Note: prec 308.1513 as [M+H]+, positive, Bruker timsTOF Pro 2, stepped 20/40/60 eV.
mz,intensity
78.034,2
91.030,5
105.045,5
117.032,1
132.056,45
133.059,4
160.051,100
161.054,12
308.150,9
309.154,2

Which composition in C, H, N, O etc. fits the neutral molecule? C17H17N5O
Top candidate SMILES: Cn1cnc2cc(C(=O)N(Cc3ccccn3)C3CC3)cnc21
